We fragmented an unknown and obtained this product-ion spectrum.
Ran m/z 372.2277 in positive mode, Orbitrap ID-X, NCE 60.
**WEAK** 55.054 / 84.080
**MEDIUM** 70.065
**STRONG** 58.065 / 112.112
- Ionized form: [M+H]+
- Determine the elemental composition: C21H29N3O3
- Groups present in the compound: amide; methoxy; tertiary amine; benzene ring; piperidine; piperazine; furan
- Candidate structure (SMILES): c1cc(OC)c2oc(C(=O)N3CCN(CC4CCCCN4C)CC3)cc2c1
